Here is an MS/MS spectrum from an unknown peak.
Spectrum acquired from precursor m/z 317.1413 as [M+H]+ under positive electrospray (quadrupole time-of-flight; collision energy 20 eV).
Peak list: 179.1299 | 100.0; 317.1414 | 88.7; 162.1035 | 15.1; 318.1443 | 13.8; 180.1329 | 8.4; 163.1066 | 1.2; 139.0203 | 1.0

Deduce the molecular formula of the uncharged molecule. C16H17FN4O2
Best-matching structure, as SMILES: O=C(NCc1nnc(C2CC2)n1C1CC1)c1ccc(F)cc1O
